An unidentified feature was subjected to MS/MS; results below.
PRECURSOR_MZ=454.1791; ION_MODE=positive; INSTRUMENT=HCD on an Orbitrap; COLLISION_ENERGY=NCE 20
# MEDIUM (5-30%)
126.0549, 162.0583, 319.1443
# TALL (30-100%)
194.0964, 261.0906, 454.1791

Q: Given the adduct [M+H]+, what is the neutral mass? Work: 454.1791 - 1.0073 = 453.1718 Da.
For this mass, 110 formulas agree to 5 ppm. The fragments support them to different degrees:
C16H23N9O7 -0.5 ppm, 88%
C24H27N3O4S -0.9 ppm, 100%
C15H29FN7O4PS -1.1 ppm, 100%
C22H21F2N7O2 -1.4 ppm, 100%
C24H24F5NO2 -2.0 ppm, 88%
NOTE: C24H27N3O4S and C22H21F2N7O2 tie on coverage -> reporting C24H27N3O4S (-0.9 ppm, RDBE 13)
My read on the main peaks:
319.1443 C20H19N2O2+, loss of C4H9NO2S
261.0906 C10H17N2O4S+, loss of C14H11N
194.0964 C14H12N+, loss of C10H16N2O4S
162.0583 C6H12NO2S+, loss of C18H16N2O2
126.0549 C6H8NO2+, loss of C18H20N2O2S
Substructures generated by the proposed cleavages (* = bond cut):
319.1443 *CCNC(=O)C1CC(=O)N(c2ccc3c(c2)Cc2ccccc2-3)C1
261.0906 *C(=O)CC(*)C(=O)NCCN1CCS(=O)(=O)CC1
194.0964 *CN(*)c1ccc2c(c1)Cc1ccccc1-2
162.0583 *CCN1CCS(=O)(=O)CC1
Solution: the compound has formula C24H27N3O4S and SMILES O=C(NCCN1CCS(=O)(=O)CC1)C1CC(=O)N(c2ccc3c(c2)Cc2ccccc2-3)C1.
